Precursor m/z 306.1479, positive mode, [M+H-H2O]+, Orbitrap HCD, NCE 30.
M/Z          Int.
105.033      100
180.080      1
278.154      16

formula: C20H21NO3
smiles: O=C(OC1(C(=O)Nc2ccccc2)CCCCC1)c1ccccc1
